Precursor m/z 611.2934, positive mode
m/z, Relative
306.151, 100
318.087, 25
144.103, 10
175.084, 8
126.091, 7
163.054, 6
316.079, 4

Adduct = [2M+H]+
Neutral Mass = 305.1427
Formula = C17H20FNO3
Smiles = CC1CN(C(=O)CC=Cc2ccc(F)cc2)CCC1C(=O)O
Instrument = Bruker timsTOF Pro 2
Collision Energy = 40 eV
Ccs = 247.2
